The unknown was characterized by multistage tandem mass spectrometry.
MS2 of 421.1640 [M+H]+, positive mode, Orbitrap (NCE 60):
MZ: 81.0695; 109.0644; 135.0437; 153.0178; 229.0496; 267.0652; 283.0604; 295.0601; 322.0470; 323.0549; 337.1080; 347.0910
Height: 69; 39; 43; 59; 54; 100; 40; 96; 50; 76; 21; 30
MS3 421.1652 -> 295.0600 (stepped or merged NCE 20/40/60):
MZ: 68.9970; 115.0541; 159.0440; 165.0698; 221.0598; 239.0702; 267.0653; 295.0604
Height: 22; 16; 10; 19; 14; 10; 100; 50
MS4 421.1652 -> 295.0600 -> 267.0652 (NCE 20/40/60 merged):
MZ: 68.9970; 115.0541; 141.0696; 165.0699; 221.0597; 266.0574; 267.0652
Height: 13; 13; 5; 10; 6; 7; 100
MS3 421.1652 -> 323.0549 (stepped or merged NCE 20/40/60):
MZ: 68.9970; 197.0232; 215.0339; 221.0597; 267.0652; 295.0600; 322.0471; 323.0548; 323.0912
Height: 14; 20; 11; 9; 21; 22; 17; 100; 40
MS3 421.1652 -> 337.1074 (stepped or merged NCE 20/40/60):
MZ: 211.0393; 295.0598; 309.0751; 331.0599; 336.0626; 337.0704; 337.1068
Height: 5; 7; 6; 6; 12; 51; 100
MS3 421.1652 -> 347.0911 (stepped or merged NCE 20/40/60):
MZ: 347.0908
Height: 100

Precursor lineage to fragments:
C25H25O6+ -(C8H14O)-> C17H11O5+ -(CO)-> C16H11O4+
C25H25O6+ -(C7H14)-> C18H11O6+
C25H25O6+ -(C5H8O)-> C20H17O5+
C25H25O6+ -(C4H10O)-> C21H15O5+
Assigned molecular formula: C25H24O6. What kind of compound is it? Flavonoids. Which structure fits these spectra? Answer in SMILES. c12c(-c3oc4cc(O)cc(O)c4c(=O)c3CC=C(C)C)ccc(O)c1C=CC(C)(C)O2. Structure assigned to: Kuwanon A.
